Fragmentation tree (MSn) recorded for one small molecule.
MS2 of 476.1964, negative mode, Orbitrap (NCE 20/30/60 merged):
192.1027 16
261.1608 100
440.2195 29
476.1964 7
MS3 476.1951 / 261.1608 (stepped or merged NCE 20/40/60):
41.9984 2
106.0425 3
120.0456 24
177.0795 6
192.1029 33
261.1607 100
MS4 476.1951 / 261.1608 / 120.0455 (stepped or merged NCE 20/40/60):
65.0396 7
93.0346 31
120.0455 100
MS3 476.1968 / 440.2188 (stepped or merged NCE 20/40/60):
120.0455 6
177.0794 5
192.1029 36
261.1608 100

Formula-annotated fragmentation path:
C24H31ClN3O5-, minus C9H10ClNO3 gives C15H21N2O2-, minus C8H15NO gives C7H6NO-
C24H31ClN3O5-, minus ClH gives C24H30N3O5-
Which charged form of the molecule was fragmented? [M+Cl]-
Elemental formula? C24H31N3O5
Deduced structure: COc1cccc(CNC(=O)C2(C)CCCN(C(=O)Nc3cc(OC)cc(OC)c3)C2)c1
Name: N1-(3,5-DIMETHOXYPHENYL)-N3-[(3-METHOXYPHENYL)METHYL]-3-METHYLPIPERIDINE-1,3-DICARBOXAMIDE
